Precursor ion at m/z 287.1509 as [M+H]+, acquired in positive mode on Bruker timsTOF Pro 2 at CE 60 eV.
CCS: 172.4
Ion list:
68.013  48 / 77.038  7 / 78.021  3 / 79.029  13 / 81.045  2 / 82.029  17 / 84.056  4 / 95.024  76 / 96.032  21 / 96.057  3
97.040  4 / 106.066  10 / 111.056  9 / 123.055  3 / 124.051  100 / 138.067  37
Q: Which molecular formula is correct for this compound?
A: C15H18N4O2
Q: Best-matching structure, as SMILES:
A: CCOc1cc(N(C)CC(=O)Nc2ccccc2)ncn1
